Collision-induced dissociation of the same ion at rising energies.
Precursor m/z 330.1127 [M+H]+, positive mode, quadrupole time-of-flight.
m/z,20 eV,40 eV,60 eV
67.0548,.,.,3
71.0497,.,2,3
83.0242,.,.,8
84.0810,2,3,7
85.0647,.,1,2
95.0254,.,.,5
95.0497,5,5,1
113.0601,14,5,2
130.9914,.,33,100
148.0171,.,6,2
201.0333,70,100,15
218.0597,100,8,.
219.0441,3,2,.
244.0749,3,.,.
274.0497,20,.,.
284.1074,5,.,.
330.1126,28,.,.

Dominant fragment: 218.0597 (C7H12N3O3S+) at low energy, 130.9914 (C3H3N2O2S+) at high energy.
{"formula": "C13H19N3O5S", "smiles": "C(=O)(O)C(CC(=C)C)NS(=O)(=O)c1cnn(C2CCOC2)c1", "name": "4-methyl-2-[1-(oxolan-3-yl)-1H-pyrazole-4-sulfonamido]pent-4-enoic acid"}
